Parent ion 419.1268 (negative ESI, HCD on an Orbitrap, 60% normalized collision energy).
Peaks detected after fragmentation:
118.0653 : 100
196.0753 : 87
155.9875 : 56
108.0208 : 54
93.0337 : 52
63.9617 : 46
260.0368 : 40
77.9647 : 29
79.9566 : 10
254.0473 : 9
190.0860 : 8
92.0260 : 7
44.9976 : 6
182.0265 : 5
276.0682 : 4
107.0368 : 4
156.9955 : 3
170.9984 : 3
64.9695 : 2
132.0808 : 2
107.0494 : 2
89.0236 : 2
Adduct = [M+HCOO]-
Neutral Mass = 374.1300
Formula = C19H22N2O4S
Rdbe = 10
Groups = amide; sulfonamide; benzene ring
Smiles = CC(NS(=O)(=O)c1ccc(OCC(=O)NC2CC2)cc1)c1ccccc1
